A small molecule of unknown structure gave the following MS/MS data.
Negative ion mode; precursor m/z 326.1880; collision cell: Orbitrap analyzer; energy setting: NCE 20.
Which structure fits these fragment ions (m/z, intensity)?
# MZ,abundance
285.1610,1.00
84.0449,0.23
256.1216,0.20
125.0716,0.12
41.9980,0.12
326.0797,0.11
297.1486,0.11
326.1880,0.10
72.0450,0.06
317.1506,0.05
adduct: [M-H]-
formula: C19H25N3O2
smiles: CCc1onc(C)c1NC(=O)NCC1CCc2ccccc2CC1
